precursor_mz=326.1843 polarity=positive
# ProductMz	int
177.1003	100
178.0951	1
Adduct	[M+Na]+
Candidate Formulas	C10H25N9S (-0.9 ppm), C17H25N3O2 (+1.3 ppm), C15H24F3N3 (+9.4 ppm), C14H29N3O2S (-9.8 ppm); 10 CHNOPSFCl formulas within 10 ppm
Formula	C17H25N3O2
Fragments	177.1003 C8H14N2NaO+
Smiles	CC(C)Cc1c[nH]c(C(=O)N2CCCC2C(=O)NC2CC2)c1
Instrument	Bruker timsTOF Pro 2
Collision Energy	40 eV
Ccs	190.8
